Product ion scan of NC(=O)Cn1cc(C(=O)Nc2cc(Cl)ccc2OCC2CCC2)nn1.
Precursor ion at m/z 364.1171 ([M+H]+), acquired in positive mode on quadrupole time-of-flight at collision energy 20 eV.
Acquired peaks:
97.0403 (65)
99.0554 (7)
125.0352 (85)
144.0217 (14)
153.0416 (16)
156.0221 (6)
166.0060 (9)
181.0172 (11)
194.0008 (32)
195.0333 (6)
211.0281 (13)
223.0276 (100)
241.0385 (14)
251.0220 (6)
268.0497 (5)
296.0555 (25)
